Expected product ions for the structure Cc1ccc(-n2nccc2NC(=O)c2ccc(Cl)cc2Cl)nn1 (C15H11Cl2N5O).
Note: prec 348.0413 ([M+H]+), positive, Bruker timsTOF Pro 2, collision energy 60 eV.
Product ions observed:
- 144.961/100
- 172.956/50
- 108.984/38
- 172.968/10
- 74.015/4
CCS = 174.8
